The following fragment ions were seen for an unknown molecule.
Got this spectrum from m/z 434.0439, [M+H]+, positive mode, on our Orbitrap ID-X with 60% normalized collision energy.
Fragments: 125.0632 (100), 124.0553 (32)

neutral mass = 433.0366
precursor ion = C19H14F2N3O3S2+
fragments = 124.0553 C7H7FN+
formula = C19H13F2N3O3S2
rdbe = 14
groups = aniline nitrogen; sulfonamide; benzene ring; thiophene; aryl fluoride
smiles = CN(c1ccc(F)cc1)S(=O)(=O)c1ccsc1-c1nc(-c2cccc(F)c2)no1
